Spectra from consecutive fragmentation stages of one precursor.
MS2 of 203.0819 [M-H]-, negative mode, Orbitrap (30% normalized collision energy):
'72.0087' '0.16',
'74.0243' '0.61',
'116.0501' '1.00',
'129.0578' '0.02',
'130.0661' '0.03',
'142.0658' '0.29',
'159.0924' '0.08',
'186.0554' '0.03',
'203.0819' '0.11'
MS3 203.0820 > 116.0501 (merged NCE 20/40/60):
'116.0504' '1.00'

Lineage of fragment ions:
C11H11N2O2- -(C3H5NO2)-> C8H6N-
FORMULA: C11H12N2O2
CLASS: Indolyl carboxylic acids and derivatives
SMILES: NC(Cc1c[nH]c2ccccc12)C(=O)O
NAME: tryptophan
REPORTED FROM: Atractylodes lancea, Solanum lycopersicum and others
